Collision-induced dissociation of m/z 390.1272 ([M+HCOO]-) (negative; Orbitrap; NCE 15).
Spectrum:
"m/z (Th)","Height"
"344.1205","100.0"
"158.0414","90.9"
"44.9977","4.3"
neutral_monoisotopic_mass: 345.1289
Anyone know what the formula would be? C18H17F2N3O2
Structure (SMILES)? CCn1cc(NC(=O)Nc2ccc(OC(F)F)cc2)c2ccccc21
